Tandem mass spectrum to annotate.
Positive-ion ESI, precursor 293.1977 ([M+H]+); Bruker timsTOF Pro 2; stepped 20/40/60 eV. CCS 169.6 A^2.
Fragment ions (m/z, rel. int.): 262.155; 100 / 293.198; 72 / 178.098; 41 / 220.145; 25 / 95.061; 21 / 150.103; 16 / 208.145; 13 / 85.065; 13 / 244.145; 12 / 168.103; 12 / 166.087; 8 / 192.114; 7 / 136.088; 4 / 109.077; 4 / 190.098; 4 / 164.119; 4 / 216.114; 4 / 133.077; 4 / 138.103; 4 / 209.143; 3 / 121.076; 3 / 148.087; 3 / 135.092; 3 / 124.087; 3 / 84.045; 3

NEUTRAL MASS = 292.1899
PRECURSOR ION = C15H25N4O2+
FRAGMENTS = 262.155 C14H20N3O2+, 220.145 C12H18N3O+, 178.098 C9H12N3O+, 150.103 C8H12N3+, 95.061 C5H7N2+
NEUTRAL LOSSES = CH5N (methylamine) to 262.155
FORMULA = C15H24N4O2
RDBE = 6
GROUPS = lactam, secondary amine, pyrazole
SMILES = CN1C(=O)CCC(NC2CCCOC2)C1c1ccnn1C
NAME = (5R,6R)-1-methyl-6-(1-methyl-1H-pyrazol-5-yl)-5-[(oxan-3-yl)amino]piperidin-2-one
